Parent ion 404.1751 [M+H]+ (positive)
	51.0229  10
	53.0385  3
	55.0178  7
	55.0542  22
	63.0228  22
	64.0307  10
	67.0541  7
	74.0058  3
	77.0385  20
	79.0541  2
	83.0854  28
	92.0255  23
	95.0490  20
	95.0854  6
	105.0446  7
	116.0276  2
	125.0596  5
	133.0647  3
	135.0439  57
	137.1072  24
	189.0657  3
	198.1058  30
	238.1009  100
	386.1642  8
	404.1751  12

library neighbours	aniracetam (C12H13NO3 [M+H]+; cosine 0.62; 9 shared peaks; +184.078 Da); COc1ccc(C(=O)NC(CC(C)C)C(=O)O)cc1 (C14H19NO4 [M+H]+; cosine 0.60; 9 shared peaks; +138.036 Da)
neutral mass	403.1678
candidate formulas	C19H25N5O3S (0.0 ppm), C12H31ClN7O2PS (-1.9 ppm), C15H29F3N3O2PS (+2.0 ppm), C18H29NO7S (+3.3 ppm), C16H32ClF2N3S2 (-4.0 ppm); 52 CHNOPSFCl formulas within 5 ppm
formula	C19H25N5O3S
fragments	238.1009 C11H16N3OS+; 198.1058 C9H16N3S+; 135.0439 C8H7O2+; 95.0490 C6H7O+; 92.0255 C6H4O+; 83.0854 C6H11+; 63.0228 C5H3+; 55.0542 C4H7+
smiles	C(Sc1nnc(C2CCCCC2)n1C)C(=O)NNC(=O)c1ccc(OC)cc1
instrument	Orbitrap ID-X, MSn scans merged into one pseudo-MS2
collision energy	stepped or merged NCE 20/30/40/60
